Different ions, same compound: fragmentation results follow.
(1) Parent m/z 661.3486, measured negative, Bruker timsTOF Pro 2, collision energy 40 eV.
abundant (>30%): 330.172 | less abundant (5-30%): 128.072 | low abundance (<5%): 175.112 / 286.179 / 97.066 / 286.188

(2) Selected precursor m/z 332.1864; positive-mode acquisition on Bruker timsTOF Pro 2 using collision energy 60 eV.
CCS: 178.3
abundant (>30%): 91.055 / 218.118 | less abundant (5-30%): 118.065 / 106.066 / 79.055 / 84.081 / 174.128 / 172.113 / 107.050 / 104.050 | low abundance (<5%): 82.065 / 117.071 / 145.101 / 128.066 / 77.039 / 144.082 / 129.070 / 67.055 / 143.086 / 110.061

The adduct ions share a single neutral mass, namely 331.1779 from 661.3486 as [2M-H]-; 331.1791 from 332.1864 as [M+H]+.
FORMULA	C19H25NO4
FRAGMENTS	from the [2M-H]- precursor, 330.172 C19H24NO4-; 286.179 C18H24NO2-; 175.112 C12H15O-; 128.072 C6H10NO2-
SMILES	O=C(O)C1CCCN(C(=O)C(OC2CCCC2)c2ccccc2)C1
